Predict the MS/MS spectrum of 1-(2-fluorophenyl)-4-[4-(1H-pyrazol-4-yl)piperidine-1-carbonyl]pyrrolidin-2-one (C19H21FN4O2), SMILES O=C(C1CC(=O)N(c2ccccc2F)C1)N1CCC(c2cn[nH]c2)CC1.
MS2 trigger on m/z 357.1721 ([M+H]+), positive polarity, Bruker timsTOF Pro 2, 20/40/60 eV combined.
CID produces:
m/z: 357.1725 height: 944 assignment: C19H22FN4O2+
m/z: 234.1239 height: 810 assignment: C12H16N3O2+
m/z: 206.1292 height: 214 assignment: C11H16N3O+
m/z: 188.1186 height: 55 assignment: C11H14N3+
m/z: 178.0679 height: 38 assignment: C10H9FNO+
m/z: 152.1193 height: 165
m/z: 135.0922 height: 33 assignment: C8H11N2+
m/z: 124.0564 height: 1000 assignment: C7H7FN+
m/z: 121.0770 height: 39
m/z: 81.0459 height: 21
m/z: 77.0402 height: 105
